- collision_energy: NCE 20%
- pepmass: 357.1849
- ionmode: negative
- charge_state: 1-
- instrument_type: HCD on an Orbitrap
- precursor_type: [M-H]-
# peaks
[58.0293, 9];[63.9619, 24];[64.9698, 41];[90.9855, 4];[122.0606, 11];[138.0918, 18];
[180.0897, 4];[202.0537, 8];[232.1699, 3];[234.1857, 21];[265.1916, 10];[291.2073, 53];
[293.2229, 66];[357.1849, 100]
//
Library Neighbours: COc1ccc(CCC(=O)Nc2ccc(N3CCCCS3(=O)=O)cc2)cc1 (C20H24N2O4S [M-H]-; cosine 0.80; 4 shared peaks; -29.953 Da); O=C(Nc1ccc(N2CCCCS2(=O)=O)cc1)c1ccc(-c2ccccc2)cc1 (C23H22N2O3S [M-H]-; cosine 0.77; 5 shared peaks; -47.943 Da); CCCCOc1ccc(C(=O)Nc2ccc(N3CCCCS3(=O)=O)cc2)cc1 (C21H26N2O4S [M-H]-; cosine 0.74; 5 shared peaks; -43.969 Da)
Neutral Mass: 358.1926
Formula: C17H30N2O4S
Neutral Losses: O2S (sulfur dioxide) to 293.2229
Name: 2-acetyl-5,5-dioxo-N-(2,4,4-trimethylpentan-2-yl)-5lambda6-thia-2-azaspiro[3.4]octane-8-carboxamide
Smiles: CC(=O)N1CC2(C1)C(C(=O)NC(C)(C)CC(C)(C)C)CCS2(=O)=O
